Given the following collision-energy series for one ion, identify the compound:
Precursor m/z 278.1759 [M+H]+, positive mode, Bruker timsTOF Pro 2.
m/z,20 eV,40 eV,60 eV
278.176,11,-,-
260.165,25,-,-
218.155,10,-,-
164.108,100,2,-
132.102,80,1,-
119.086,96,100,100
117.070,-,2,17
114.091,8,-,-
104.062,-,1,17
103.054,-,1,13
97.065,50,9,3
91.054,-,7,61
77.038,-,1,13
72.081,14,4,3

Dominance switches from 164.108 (C10H14NO+) to 119.086 (C9H11+) across the collision energy range.
Peak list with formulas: 260.165 C16H22NO2+; 164.108 C10H14NO+; 132.102 C6H14NO2+; 119.086 C9H11+; 117.070 C9H9+; 104.062 C8H8+; 103.054 C8H7+; 97.065 C6H9O+. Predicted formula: C16H23NO3. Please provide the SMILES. CCC(C)(CC(=O)O)NC(=O)Cc1cc(C)ccc1C.
